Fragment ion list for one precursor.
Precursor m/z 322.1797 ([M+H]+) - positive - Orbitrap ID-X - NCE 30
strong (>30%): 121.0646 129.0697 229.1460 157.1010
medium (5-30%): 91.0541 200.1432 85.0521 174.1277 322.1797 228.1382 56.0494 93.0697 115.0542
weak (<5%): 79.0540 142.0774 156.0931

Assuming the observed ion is [M+H]+, M is 322.1797 - 1.0073 = 321.1724 Da.
How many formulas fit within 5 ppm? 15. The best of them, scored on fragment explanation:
C11H21F2N7O2 -0.2 ppm, 83%
C21H23NO2 -1.4 ppm, 100%
C12H25FN5O2P -1.8 ppm, 71%
C14H20FN7O +3.4 ppm, 100%
C18H24FNO3 -5.0 ppm, 100%
Coverage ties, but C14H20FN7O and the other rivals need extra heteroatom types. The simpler C21H23NO2 is right (-1.4 ppm; RDBE 11).
Formulas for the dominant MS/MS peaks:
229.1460 C15H19NO+, loss of C6H5O
228.1382 C15H18NO+, loss of C6H6O
200.1432 C14H18N+, loss of C7H6O2
174.1277 C12H16N+, loss of C9H8O2
157.1010 C12H13+, loss of C9H11NO2
129.0697 C10H9+, loss of C11H15NO2
121.0646 C8H9O+, loss of C13H15NO
91.0541 C7H7+, loss of C14H17NO2; benzyl/tropylium
85.0521 C4H7NO+, loss of C17H17O
Candidate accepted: CC(Oc1ccccc1)C(=O)N1CC2(CC(c3ccccc3)C2)C1, C21H23NO2.
